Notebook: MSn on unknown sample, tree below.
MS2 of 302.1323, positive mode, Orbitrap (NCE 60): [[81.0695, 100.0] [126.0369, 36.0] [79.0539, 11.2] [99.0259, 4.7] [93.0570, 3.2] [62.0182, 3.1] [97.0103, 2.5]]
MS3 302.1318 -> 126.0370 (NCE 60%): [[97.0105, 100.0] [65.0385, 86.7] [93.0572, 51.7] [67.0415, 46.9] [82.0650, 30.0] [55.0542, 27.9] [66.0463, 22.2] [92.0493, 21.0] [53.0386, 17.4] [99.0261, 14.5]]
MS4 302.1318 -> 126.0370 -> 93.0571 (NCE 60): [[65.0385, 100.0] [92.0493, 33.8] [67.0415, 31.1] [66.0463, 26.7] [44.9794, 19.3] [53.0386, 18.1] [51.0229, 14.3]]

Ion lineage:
C16H20N3OS+ -(C10H12N2O)-> C6H8NS+ -(HS)-> C6H7N+
Precursor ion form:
[M+H]+
Write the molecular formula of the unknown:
C16H19N3OS
Annotation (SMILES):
O=C(NCC(c1ccsc1)n1cccn1)C1CC=CCC1
